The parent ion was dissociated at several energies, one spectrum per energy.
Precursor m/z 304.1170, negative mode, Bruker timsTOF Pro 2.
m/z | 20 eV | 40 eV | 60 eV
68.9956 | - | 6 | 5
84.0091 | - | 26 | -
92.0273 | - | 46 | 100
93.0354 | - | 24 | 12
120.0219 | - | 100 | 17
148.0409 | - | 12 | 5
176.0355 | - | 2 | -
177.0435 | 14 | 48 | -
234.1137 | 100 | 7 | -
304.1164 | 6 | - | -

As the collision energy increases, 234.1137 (C13H16NO3-) gives way to 92.0273 (C6H4O-) as the dominant ion.
Adduct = [M-H]-
Fragments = 234.1137 C13H16NO3-; 177.0435 C9H7NO3-; 148.0409 C8H6NO2-; 120.0219 C7H4O2-; 92.0273 C6H4O-; 84.0091 C3H2NO2-
Formula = C14H18F3NO3
Smiles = CC(C)(C)Oc1ccc(C(=O)NCC(O)C(F)(F)F)cc1
